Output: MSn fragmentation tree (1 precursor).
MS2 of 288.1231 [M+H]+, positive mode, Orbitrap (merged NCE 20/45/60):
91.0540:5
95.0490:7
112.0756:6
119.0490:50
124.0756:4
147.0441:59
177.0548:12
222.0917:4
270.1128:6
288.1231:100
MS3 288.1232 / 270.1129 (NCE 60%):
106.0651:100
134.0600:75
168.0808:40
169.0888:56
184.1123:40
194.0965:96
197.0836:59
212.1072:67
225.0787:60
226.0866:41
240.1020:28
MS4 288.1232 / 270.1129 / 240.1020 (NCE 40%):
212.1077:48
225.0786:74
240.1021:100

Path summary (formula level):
C16H18NO4+, minus H2O gives C16H16NO3+, minus CH2O gives C15H14NO2+
FORMULA	C16H17NO4
SMILES	c12cc3c(cc1CN1CCC4=CC(O)C(O)C2C41)OCO3
NAME	lycorine
